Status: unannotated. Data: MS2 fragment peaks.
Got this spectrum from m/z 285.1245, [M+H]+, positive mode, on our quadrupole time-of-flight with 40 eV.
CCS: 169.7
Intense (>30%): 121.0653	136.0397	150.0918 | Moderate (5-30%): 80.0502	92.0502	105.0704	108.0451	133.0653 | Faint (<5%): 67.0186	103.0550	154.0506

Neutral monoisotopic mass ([M+H]+): 285.1245 - 1.0073 = 284.1172 Da
Searched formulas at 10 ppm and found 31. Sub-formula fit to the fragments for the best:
C13H17FN2O4 0.0 ppm, 100%
C16H16N2O3 +4.0 ppm, 100%
C13H20N2O3S -7.9 ppm, 100%
Fragment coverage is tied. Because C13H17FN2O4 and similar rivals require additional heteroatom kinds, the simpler C16H16N2O3 is chosen (+4.0 ppm; RDBE 10).
Fragment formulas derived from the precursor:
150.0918 C9H12NO+, loss of C7H5NO2
136.0397 C7H6NO2+, loss of C9H11NO
133.0653 C9H9O+, loss of C7H8N2O2
121.0653 C8H9O+, loss of C8H8N2O2
105.0704 C8H9+, loss of C8H8N2O3
92.0502 C6H6N+, loss of C10H11NO3
80.0502 C5H6N+, loss of C11H11NO3
These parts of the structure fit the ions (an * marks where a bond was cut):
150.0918 *N1CCc2ccc(O)cc2C1
136.0397 *C(=O)c1c[nH]c(C)cc1=O
133.0653 *CCc1ccc(O)cc1C*
Result: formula C16H16N2O3, SMILES Cc1cc(=O)c(C(=O)N2CCc3ccc(O)cc3C2)c[nH]1
